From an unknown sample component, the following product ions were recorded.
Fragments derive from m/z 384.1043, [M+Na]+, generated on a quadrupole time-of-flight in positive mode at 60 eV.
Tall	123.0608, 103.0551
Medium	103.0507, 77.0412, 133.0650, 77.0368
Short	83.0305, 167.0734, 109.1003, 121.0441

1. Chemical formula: C19H20FNO3S
2. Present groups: sulfonamide, benzene ring, pyrrolidine, aryl fluoride
3. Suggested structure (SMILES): Cc1ccc(CS(=O)(=O)N2CCC3(C2)OCc2ccccc23)c(F)c1
4. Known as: 1'-[(2-fluoro-4-methylphenyl)methanesulfonyl]-3H-spiro[2-benzofuran-1,3'-pyrrolidine]
